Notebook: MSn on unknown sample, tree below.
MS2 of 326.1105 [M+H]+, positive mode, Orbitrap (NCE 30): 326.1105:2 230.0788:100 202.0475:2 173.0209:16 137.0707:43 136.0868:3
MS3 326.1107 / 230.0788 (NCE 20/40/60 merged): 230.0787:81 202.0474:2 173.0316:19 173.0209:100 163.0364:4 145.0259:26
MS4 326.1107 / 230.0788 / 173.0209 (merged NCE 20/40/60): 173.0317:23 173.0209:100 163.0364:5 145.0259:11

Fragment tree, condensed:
C15H15F3N3O2+, minus C4H4N2O gives C11H11F3NO+, minus C3H7N gives C8H4F3O+
formula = C15H14F3N3O2
smiles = O=C(NCCCn1ncccc1=O)c1ccc(C(F)(F)F)cc1
